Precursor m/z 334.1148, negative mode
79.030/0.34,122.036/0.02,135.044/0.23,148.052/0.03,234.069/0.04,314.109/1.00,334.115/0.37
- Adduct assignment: [M-H]-
- Formula: C15H18FN5OS
- Precursor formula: C15H17FN5OS-
- Which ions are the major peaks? 314.109 C15H16N5OS-, 234.069 C11H12N3OS-, 148.052 C7H6N3O-, 135.044 C6H5N3O-, 79.030 C4H3N2-
- Can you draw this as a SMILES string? Cc1nc(CN2CC(F)CC2CNC(=O)c2ccnnc2)cs1
- Best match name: N-{[(2S,4S)-4-fluoro-1-[(2-methyl-1,3-thiazol-4-yl)methyl]pyrrolidin-2-yl]methyl}pyridazine-4-carboxamide
- MS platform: Bruker timsTOF Pro 2
- CE: stepped 20/40/60 eV
- CCS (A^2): 180.1
